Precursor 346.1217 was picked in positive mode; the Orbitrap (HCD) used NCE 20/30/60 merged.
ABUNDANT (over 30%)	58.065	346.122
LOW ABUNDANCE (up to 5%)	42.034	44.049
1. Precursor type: [M+H]+
2. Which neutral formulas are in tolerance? C17H19N3O3S (-0.8 ppm), C12H20ClN7OS (+1.6 ppm), C19H20ClNO3 (+3.6 ppm), C9H18ClF2N7O3 (+4.8 ppm); 36 CHNOPSFCl formulas within 5 ppm
3. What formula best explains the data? C17H19N3O3S
4. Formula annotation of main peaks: 58.065 C3H8N+
5. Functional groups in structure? tertiary amine; aniline nitrogen; sulfonamide; benzene ring
6. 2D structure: Cc1ccc(S(=O)(=O)Nc2ccc3onc(CN(C)C)c3c2)cc1
